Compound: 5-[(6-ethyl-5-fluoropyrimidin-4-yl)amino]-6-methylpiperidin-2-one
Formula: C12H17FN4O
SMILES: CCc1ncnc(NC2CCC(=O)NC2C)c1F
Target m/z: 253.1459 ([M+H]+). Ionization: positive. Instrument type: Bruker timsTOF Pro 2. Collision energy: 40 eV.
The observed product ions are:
84.081|23 C5H10N+
112.076|37 C6H10NO+
127.054|276
142.078|1000 C6H9FN3+
CCS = 162.1
